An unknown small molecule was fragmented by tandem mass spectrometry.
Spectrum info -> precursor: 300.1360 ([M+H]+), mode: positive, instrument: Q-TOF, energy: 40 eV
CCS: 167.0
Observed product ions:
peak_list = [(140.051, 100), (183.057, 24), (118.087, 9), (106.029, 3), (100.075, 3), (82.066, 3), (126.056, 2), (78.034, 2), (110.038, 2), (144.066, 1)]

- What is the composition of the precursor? C13H19FN3O4+
- Give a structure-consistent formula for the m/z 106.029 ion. C6H4NO+
- Top-ranked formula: C13H18FN3O4
- Compute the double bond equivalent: 6
- Compound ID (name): N-[(3-fluoro-4-methoxypyridin-2-yl)methyl]-4-hydroxy-2-(hydroxymethyl)pyrrolidine-1-carboxamide
- Annotation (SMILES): COc1ccnc(CNC(=O)N2CC(O)CC2CO)c1F
